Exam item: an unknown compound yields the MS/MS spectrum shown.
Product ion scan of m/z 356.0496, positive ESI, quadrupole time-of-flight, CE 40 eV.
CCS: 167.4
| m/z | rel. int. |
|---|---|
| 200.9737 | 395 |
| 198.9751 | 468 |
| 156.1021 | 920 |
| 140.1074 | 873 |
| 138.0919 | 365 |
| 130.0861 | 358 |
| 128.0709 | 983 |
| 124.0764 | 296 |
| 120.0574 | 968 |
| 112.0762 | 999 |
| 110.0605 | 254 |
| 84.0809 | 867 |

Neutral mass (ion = [M+H]+): 356.0496 - 1.0073 = 355.0423 Da.
Allowing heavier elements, C15H18BrNO4 fits at +1.1 ppm (RDBE 7).
Product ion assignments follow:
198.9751 C8H8BrO+, loss of C7H11NO3
156.1021 C8H14NO2+, loss of C7H5BrO2
140.1074 C8H14NO+, loss of C7H5BrO3
138.0919 C8H12NO+, loss of C7H7BrO3
130.0861 C6H12NO2+, loss of C9H7BrO2
128.0709 C6H10NO2+, loss of C9H9BrO2
120.0574 C8H8O+, loss of C7H11BrNO3
112.0762 C6H10NO+, loss of C9H9BrO3
84.0809 C5H10N+, loss of C10H9BrO4; tetrahydropyridinium (piperidine type)
Final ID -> CC(Oc1ccccc1Br)C(=O)N1CCCC(C(=O)O)C1 | C15H18BrNO4
